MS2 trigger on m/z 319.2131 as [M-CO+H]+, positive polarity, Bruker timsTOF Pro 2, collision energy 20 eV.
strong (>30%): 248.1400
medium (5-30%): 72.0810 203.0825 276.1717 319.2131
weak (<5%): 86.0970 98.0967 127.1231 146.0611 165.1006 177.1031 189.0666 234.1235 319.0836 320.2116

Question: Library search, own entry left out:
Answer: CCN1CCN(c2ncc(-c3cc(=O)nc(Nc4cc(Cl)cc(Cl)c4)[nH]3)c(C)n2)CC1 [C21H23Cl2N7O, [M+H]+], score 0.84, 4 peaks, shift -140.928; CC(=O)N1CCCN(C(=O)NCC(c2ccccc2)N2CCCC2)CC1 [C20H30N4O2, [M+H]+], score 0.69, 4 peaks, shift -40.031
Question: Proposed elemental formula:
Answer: C18H26N4O3
Question: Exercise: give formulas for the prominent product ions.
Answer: 276.1717 C15H22N3O2+; 248.1400 C13H18N3O2+; 203.0825 C11H11N2O2+; 72.0810 C4H10N+
Question: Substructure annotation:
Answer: amide; lactam; tertiary amine; benzene ring
Question: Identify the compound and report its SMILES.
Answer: CCNC(=O)c1cccc(NC(=O)CN2CCCNC(=O)C2CC)c1
Question: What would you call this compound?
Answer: N-ethyl-3-{2-[(2R)-2-ethyl-3-oxo-1,4-diazepan-1-yl]acetamido}benzamide
